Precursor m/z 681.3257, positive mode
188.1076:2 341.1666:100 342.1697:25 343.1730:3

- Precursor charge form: [2M+H]+
- Computed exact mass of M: 340.1587
- Deduce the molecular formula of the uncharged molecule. C20H21FN2O2
- What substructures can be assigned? amide; benzene ring; pyrrolidine; aryl fluoride
- Resolved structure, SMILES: O=C(Cc1ccccc1F)NCc1ccc(C(=O)N2CCCC2)cc1
- Name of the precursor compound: 2-(2-fluorophenyl)-N-{[4-(pyrrolidine-1-carbonyl)phenyl]methyl}acetamide
- MS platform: Bruker timsTOF Pro 2
- Energy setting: 40 eV
- Collision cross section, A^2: 249.6
